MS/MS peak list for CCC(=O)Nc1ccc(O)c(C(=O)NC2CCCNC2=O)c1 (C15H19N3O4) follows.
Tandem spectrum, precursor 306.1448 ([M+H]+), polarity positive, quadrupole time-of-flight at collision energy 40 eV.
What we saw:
70.066	51	C4H8N+
80.050	10	C5H6N+
97.076	7	C5H9N2+
108.045	31	C6H6NO+
115.087	52	C5H11N2O+
136.040	6	C7H6NO2+
164.071	17	C9H10NO2+
192.066	100	C10H10NO3+
